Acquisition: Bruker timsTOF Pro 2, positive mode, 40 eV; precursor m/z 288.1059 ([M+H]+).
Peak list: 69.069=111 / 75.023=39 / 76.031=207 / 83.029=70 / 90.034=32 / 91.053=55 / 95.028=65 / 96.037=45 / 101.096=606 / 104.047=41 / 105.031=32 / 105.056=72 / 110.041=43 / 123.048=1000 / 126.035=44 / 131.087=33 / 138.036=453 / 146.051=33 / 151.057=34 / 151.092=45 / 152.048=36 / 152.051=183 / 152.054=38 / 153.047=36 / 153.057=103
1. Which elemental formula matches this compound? C13H18FNO3S
2. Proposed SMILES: COc1cc(S(=O)(=O)NC2CCCCC2)ccc1F
